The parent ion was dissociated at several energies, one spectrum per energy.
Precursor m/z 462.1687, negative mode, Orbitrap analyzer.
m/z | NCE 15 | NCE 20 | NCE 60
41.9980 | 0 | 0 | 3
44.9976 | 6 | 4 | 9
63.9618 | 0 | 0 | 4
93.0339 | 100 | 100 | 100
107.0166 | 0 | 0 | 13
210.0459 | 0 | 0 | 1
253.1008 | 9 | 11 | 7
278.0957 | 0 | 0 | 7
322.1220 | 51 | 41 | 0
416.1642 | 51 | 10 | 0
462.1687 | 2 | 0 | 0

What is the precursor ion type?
[M+HCOO]-
What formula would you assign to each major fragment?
416.1642 C21H26N3O4S-, 322.1220 C15H20N3O3S-, 253.1008 C12H17N2O2S-, 107.0166 C3H7O2S-, 93.0339 C6H5O-
State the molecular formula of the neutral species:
C21H27N3O4S
Compound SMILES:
CCCS(=O)(=O)N1CCc2ccc(NC(=O)NCCOc3ccccc3)cc2C1
